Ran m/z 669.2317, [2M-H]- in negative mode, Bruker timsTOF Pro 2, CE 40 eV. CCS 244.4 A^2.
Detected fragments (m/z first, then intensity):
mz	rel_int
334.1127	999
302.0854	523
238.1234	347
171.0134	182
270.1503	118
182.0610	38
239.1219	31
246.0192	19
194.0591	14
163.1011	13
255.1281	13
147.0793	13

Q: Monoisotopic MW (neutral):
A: 335.1191
Q: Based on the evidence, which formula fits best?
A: C17H21NO4S
Q: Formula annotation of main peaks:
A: 334.1127 C17H20NO4S-; 302.0854 C16H16NO3S-
Q: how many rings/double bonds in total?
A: 8
Q: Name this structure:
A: N-(3-hydroxyphenyl)-2-methoxy-N-(2-methylpropyl)benzene-1-sulfonamide
Q: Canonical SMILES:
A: COc1ccccc1S(=O)(=O)N(CC(C)C)c1cccc(O)c1
